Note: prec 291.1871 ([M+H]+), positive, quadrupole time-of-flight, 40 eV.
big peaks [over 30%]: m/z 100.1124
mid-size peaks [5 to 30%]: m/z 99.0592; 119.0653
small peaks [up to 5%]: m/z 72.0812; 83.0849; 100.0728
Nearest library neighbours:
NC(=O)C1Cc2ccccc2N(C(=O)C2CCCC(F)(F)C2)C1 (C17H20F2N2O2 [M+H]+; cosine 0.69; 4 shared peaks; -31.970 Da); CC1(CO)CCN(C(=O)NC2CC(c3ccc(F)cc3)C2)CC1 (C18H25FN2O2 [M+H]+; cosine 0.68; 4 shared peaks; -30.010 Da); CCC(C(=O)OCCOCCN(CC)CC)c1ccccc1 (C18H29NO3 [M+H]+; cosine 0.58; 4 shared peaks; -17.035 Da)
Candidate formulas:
C19H27Cl (-1.1 ppm), C14H24F2N2O2 (-2.6 ppm), C20H22N2 (+5.3 ppm); 12 CHNOPSFCl formulas within 10 ppm
What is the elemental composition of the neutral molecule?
C14H24F2N2O2
Interpreted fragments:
119.0653 C6H9F2+; 100.1124 C6H14N+; 100.0728 C5H10NO+; 99.0592 C6H8F+; 83.0849 C6H11+; 72.0812 C4H10N+
RDBE:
3
Groups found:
amide
Please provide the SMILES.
CC(C)C(CC)(NC(=O)C1CCC(F)(F)CC1)C(N)=O
